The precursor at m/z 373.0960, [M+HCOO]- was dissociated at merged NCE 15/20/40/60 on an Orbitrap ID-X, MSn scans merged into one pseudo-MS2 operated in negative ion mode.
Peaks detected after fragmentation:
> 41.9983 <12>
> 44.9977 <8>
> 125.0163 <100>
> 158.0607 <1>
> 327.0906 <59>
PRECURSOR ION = C19H18ClN2O4-
NEUTRAL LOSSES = CH2O2 (formic acid from the adduct) to 327.0906
FORMULA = C18H17ClN2O2
RDBE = 11
GROUPS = amide, lactam, benzene ring, aryl chloride
SMILES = O=C(Cc1ccc(Cl)cc1)NC1CC(=O)N(c2ccccc2)C1
